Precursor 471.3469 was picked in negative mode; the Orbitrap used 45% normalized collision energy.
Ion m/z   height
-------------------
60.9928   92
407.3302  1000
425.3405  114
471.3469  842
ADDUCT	[M-H]-
FORMULA	C30H48O4
CLASS	Prenol lipids / Triterpenoids
SMILES	CC1(C)CCC2(C(=O)O)C(O)CC3(C)C(=CCC4C5(C)CCC(O)C(C)(C)C5CCC43C)C2C1
NAME	Echinocystic acid
REPORTED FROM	Eclipta prostrata, Eclipta alba, Adenanthera pavonina and 3 more
